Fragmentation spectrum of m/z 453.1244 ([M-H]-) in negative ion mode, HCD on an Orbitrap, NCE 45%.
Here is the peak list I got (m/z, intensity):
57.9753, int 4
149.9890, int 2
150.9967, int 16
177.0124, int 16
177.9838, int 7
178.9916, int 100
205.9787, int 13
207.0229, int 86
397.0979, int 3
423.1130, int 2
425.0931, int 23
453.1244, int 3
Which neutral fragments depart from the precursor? C2H4 (ethylene) to 425.0931. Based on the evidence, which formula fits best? C22H22N4O5S. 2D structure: Cn1ccc(C(=O)N2CCCCC2C(=O)Nc2nc3cc4c(cc3s2)OCCO4)cc1=O.
